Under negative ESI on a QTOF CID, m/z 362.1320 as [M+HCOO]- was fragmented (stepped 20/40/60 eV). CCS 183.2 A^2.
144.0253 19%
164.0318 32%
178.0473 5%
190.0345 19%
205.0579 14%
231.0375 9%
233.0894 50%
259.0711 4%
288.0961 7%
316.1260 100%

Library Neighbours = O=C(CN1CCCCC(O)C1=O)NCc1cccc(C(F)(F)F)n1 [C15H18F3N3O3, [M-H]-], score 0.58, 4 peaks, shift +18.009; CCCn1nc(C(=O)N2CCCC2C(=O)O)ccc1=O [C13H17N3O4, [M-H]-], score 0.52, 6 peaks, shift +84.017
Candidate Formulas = C17H17F2N3O (-0.5 ppm), C11H19N5O6 (+0.8 ppm), C10H24ClN3O6 (-4.9 ppm); 42 CHNOPSFCl formulas within 10 ppm
Formula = C17H17F2N3O
Fragments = 316.1260 C17H16F2N3O-; 233.0894 C13H11F2N2-; 164.0318 C9H4F2N-
Rdbe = 10
Groups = amide; benzene ring; pyridine; pyrrolidine; aryl fluoride
Name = N-cyclopropyl-1-(6,8-difluoroquinolin-4-yl)pyrrolidine-2-carboxamide
Smiles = O=C(NC1CC1)C1CCCN1c1ccnc2c(F)cc(F)cc12
